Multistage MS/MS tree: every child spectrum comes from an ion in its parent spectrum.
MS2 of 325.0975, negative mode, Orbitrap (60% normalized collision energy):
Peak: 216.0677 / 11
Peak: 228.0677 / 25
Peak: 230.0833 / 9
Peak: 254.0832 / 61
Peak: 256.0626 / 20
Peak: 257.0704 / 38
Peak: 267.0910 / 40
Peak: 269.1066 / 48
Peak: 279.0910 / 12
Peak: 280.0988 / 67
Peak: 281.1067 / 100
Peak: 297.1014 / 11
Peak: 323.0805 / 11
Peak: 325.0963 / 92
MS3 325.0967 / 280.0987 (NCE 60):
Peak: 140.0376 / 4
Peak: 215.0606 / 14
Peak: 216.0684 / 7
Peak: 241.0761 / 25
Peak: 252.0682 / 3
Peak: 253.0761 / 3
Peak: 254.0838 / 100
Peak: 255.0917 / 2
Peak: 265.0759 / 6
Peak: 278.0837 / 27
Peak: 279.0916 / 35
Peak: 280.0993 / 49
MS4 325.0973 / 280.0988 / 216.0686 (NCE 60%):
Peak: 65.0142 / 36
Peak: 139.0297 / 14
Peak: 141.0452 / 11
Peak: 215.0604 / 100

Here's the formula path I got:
C21H13N2O2-, minus CHO2 gives C20H12N2-, minus C5H4 gives C15H8N2-
adduct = [M-H]-
formula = C21H14N2O2
smiles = N#Cc1c[nH]c2ccc(-c3ccc(-c4c(O)cccc4O)cc3)cc12
